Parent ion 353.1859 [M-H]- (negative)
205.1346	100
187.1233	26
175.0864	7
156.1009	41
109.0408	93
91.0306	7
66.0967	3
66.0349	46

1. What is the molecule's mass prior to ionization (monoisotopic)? 354.1943
2. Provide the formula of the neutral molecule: C21H26N2O3
3. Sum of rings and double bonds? 10
4. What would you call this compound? 3-{1-[1-(2-phenylethyl)-1H-pyrrole-2-carbonyl]piperidin-3-yl}propanoic acid
5. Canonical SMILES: O=C(O)CCC1CCCN(C(=O)c2cccn2CCc2ccccc2)C1
6. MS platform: Bruker timsTOF Pro 2
7. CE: 60 eV
8. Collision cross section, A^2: 196.1
